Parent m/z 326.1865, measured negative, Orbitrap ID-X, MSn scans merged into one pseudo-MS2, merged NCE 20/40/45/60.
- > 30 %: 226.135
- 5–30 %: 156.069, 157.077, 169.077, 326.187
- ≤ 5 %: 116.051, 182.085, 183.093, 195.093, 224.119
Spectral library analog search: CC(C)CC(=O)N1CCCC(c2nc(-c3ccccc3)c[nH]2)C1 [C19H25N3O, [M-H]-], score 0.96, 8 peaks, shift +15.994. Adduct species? [M-H]-. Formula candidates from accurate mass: C16H29ClF3N (-0.9 ppm), C19H25N3O2 (-2.8 ppm), C12H30N3O5P (+4.5 ppm), C12H25N9S (-4.8 ppm); 14 CHNOPSFCl formulas within 5 ppm. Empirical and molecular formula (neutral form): C19H25N3O2. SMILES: CC(C)(C)OC(=O)N1CCCC(c2ncc(-c3ccccc3)[nH]2)C1.
